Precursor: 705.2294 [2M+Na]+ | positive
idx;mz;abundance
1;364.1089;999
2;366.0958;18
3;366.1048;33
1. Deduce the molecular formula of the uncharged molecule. C18H19N3O2S
2. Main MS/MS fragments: 364.1089 C18H19N3NaO2S+
3. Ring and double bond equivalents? 11
4. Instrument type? Bruker timsTOF Pro 2
5. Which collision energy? 20/40/60 eV combined
6. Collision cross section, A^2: 274.7
